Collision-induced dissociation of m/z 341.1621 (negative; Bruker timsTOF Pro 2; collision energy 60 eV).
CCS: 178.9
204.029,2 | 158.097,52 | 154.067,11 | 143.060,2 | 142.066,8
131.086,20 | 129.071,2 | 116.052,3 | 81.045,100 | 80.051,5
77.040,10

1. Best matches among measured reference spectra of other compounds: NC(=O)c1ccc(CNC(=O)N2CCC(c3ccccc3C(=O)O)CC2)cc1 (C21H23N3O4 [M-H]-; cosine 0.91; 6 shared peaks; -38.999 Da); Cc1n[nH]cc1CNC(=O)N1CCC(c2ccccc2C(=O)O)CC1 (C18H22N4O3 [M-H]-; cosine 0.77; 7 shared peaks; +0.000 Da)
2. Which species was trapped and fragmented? [M-H]-
3. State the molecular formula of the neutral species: C18H22N4O3
4. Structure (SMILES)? Cn1cc(CNC(=O)N2CCC(c3ccccc3C(=O)O)CC2)cn1
